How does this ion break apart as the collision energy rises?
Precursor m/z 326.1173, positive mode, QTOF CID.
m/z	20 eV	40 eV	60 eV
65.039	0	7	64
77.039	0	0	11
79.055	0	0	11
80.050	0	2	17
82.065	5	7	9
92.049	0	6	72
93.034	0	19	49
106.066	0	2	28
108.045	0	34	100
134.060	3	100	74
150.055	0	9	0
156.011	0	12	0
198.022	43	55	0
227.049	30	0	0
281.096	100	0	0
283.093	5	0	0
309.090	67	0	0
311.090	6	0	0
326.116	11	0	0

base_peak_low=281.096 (C13H17N2O3S+); base_peak_high=108.045 (C6H6NO+)
{"adduct": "[M+H]+", "fragments": "309.090 C14H17N2O4S+, 281.096 C13H17N2O3S+, 227.049 C9H11N2O3S+, 198.022 C8H8NO3S+, 156.011 C6H6NO2S+, 134.060 C8H8NO+, 108.045 C6H6NO+, 106.066 C7H8N+", "formula": "C14H19N3O4S", "smiles": "c1(S(=O)(=O)N2CCC(C(N)=O)CC2)ccc(NC(C)=O)cc1"}
